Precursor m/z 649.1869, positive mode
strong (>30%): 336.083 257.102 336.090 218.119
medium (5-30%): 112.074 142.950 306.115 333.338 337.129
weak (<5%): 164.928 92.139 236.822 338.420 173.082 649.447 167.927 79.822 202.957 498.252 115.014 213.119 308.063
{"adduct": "[2M+Na]+", "neutral_mass": "313.0984", "formula": "C14H19NO5S", "smiles": "COC(=O)c1ccc(NC(=O)C(C)(C)S(C)(=O)=O)cc1C", "name": "methyl 4-(2-methanesulfonyl-2-methylpropanamido)-2-methylbenzoate", "instrument": "Bruker timsTOF Pro 2", "collision_energy": "60 eV", "ccs": "206.0"}
